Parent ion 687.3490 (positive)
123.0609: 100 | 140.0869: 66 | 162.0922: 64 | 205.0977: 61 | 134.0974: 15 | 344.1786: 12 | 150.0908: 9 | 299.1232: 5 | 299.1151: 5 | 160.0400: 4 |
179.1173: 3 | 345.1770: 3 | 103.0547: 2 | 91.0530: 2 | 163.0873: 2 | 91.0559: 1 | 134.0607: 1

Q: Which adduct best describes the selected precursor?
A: [2M+H]+
Q: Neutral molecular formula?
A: C19H22FN3O2
Q: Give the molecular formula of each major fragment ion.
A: 179.1173 C10H15N2O+; 150.0908 C9H12NO+; 140.0869 C8H11FN+; 123.0609 C8H8F+
Q: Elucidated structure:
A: Fc1cccc(CCNC(=O)NCc2ccc(C(=O)NCC)cc2)c1
Q: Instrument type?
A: Bruker timsTOF Pro 2
Q: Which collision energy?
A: 60 eV
Q: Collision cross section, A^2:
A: 248.4
